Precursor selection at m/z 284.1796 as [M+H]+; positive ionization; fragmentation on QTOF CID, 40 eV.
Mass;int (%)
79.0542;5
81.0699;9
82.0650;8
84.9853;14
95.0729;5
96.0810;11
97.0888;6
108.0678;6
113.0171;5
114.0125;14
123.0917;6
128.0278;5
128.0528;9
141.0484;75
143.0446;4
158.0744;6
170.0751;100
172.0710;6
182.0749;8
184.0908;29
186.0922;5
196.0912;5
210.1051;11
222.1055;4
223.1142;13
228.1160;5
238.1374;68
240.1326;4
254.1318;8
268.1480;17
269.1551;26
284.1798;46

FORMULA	C14H25N3OS
SMILES	CCOCC1CCN(c2nnc(C(C)(C)C)s2)CC1
